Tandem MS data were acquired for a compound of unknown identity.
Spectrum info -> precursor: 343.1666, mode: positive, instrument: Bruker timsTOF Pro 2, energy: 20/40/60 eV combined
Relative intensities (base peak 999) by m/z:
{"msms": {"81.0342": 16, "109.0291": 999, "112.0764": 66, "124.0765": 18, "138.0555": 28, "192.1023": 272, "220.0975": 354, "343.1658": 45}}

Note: [M+H]+ assumed; M = 343.1666 - 1.0073 = 342.1593 Da.
Accurate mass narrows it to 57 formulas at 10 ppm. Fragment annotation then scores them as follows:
C16H23FN2O5 +0.7 ppm, 100%
C12H22N8O2S +2.0 ppm, 100%
C19H22N2O4 +4.0 ppm, 100%
C16H26N2O4S -5.9 ppm, 100%
Tied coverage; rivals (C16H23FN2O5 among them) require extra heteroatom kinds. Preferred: C19H22N2O4, +4.0 ppm, RDBE 10.
Annotated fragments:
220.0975 C12H14NO3+, loss of C7H9NO
192.1023 C11H14NO2+, loss of C8H9NO2
112.0764 C6H10NO+, loss of C13H13NO3
109.0291 C6H5O2+, loss of C13H18N2O2
Fragment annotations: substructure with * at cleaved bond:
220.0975 *C(=O)C1CCN(C(=O)c2occc2C)CC1
192.1023 *C1CCN(C(=O)c2occc2C)CC1
109.0291 *C(=O)c1occc1C
Record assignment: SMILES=COc1ccccc1NC(=O)C1CCN(C(=O)c2occc2C)CC1; formula=C19H22N2O4
A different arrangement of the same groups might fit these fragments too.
